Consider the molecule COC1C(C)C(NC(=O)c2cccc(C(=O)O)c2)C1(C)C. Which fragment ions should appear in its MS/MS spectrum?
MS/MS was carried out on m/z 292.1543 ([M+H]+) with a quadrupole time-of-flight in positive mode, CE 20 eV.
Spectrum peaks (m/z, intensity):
mass/charge Abund
95.086 39
127.112 11
149.024 100
166.051 5
260.129 32
292.155 11
